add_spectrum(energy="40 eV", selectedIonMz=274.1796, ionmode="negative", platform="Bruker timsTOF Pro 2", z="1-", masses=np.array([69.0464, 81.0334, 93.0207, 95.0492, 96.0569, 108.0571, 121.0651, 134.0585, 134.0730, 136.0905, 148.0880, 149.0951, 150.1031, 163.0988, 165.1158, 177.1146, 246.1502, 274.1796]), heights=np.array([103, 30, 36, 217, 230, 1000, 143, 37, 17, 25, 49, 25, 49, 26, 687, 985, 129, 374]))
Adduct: [M-H]-
Neutral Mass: 275.1858
Precursor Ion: C13H20N7-
Fragments: 246.1502 C11H16N7-; 177.1146 C9H13N4-; 165.1158 C8H13N4-; 148.0880 C8H10N3-; 121.0651 C6H7N3-; 108.0571 C5H6N3-; 96.0569 C4H6N3-; 95.0492 C4H5N3-
Formula: C13H21N7
Groups: tertiary amine; piperidine
Smiles: CCn1ncnc1CN1CCCCC1c1n[nH]c(C)n1
Name: 1-[(1-ethyl-1H-1,2,4-triazol-5-yl)methyl]-2-(5-methyl-1H-1,2,4-triazol-3-yl)piperidine
